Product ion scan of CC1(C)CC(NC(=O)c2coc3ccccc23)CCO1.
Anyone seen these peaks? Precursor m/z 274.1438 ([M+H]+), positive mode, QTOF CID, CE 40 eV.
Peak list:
| m/z | rel. int. | ion |
|---|---|---|
| 89.0397 | 4 | C7H5+ |
| 91.0552 | 5 | C7H7+ |
| 95.0866 | 13 | C7H11+ |
| 119.0496 | 6 | C8H7O+ |
| 145.0290 | 100 | C9H5O2+ |
| 162.0556 | 8 | C9H8NO2+ |
